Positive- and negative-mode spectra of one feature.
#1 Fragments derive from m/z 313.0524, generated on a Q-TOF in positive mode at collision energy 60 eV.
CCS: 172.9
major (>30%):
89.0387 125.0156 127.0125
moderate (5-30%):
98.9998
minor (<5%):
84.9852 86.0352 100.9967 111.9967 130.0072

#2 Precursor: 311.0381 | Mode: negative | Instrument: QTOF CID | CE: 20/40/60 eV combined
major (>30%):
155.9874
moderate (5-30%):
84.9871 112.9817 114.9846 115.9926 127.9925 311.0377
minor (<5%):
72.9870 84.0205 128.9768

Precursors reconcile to 312.0451 from 313.0524 as [M+H]+, 312.0454 from 311.0381 as [M-H]-.
Provide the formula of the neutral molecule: C12H13ClN4O2S. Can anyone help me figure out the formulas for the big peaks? from the [M+H]+ precursor, 125.0156 C7H6Cl+, 89.0387 C7H5+. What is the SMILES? CN(Cc1ccc(Cl)cc1)C(=O)CSc1n[nH]c(=O)[nH]1.
